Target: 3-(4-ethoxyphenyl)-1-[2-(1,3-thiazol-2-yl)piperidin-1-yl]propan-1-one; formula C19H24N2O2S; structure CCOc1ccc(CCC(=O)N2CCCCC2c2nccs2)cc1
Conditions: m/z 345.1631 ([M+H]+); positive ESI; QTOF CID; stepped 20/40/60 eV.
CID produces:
High, >30%: 84.081 [C5H10N+] / 169.080 [C8H13N2S+] / 86.006 [C3H4NS+] / 107.050 [C7H7O+] | Mid, 5-30%: 345.164 [C19H25N2O2S+] / 135.081 [C9H11O+] | Low, <5%: 152.054 [C8H10NS+] / 77.039 [C6H5+]
CCS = 175.6
